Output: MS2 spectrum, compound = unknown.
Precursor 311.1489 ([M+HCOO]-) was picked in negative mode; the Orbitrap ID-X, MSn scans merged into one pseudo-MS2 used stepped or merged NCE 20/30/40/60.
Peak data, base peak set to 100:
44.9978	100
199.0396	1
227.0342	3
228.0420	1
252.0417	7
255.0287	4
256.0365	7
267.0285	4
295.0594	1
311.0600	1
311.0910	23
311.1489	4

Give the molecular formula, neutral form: C15H22O4. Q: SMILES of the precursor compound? CC1=C2C3OC(=O)C(C)C3(O)CCC2(C)CCC1O. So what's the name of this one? (3R,3aR,5aR,8R,9bS)-3a,8-dihydroxy-3,5a,9-trimethyl-3a,4,5,5a,6,7,8,9b-octahydronaphtho[1,2-b]furan-2(3H)-one. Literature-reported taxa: Sphaeranthus indicus, Grangea maderaspatana.
